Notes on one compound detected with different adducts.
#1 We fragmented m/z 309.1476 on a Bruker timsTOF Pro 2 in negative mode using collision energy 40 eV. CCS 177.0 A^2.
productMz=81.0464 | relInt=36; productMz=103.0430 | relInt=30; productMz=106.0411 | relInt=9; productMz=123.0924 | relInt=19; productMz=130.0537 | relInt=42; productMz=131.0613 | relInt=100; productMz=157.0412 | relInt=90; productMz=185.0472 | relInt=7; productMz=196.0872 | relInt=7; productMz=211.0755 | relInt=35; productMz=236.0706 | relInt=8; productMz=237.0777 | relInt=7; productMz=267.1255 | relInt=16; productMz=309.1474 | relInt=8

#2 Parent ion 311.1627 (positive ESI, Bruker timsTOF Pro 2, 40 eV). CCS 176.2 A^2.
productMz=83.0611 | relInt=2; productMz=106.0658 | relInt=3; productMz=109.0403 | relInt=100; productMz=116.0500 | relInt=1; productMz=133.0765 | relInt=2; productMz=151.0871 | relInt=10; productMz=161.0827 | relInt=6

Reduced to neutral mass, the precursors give 310.1549 from 309.1476 as [M-H]-, 310.1554 from 311.1627 as [M+H]+.
Question: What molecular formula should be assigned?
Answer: C16H18N6O
Question: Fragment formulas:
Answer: from the [M-H]- precursor, 131.0613 C8H7N2-; 123.0924 C7H11N2-; 106.0411 C5H4N3-; 103.0430 C7H5N-; 81.0464 C4H5N2-
Question: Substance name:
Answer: 3-methyl-1-(propan-2-yl)-N-[3-(2H-1,2,3-triazol-4-yl)phenyl]-1H-pyrazole-4-carboxamide
Question: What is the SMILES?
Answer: Cc1nn(C(C)C)cc1C(=O)Nc1cccc(-c2cn[nH]n2)c1
